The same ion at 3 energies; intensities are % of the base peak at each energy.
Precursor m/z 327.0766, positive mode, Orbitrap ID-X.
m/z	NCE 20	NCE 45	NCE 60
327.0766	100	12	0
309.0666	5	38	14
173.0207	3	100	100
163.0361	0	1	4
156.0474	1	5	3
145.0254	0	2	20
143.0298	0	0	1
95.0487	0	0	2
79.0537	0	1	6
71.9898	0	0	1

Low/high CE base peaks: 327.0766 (C15H14F3N2OS+) / 173.0207 (C8H4F3O+).
Adduct: [M+H]+
Fragments: 309.0666 C15H12F3N2S+, 173.0207 C8H4F3O+, 145.0254 C7H4F3+
Formula: C15H13F3N2OS
Smiles: c1ccc(C(F)(F)F)cc1C(=O)Nc1nc2c(s1)CCCC2
